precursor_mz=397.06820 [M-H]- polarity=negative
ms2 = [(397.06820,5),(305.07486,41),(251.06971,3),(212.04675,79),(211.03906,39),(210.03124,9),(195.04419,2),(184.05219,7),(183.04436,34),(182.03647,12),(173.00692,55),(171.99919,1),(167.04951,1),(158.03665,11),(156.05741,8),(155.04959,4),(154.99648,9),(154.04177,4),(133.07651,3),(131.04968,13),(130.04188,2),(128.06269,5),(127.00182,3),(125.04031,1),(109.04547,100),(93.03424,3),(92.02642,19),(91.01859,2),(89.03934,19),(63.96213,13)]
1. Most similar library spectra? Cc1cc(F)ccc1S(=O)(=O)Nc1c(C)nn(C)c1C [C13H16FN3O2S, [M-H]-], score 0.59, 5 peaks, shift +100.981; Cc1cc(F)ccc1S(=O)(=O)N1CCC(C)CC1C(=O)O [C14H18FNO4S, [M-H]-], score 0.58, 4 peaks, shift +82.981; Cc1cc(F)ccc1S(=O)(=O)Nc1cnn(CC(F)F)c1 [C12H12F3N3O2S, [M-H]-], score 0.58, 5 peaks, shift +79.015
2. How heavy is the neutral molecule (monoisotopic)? 398.0770
3. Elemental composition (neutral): C17H19FN2O4S2
4. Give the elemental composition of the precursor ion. C17H18FN2O4S2-
5. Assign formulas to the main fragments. 305.07486 C15H14FN2O2S-, 128.06269 C10H8-, 109.04547 C7H6F-, 89.03934 C7H5-, 63.96213 O2S-
6. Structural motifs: aniline nitrogen; sulfonamide; benzene ring; aryl fluoride
7. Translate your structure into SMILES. c1c(F)ccc(S(=O)(=O)Nc2cc(N3CCCS3(=O)=O)ccc2C)c1C
8. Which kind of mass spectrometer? Orbitrap ID-X, MSn scans merged into one pseudo-MS2
9. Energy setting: merged NCE 20/40/45/60
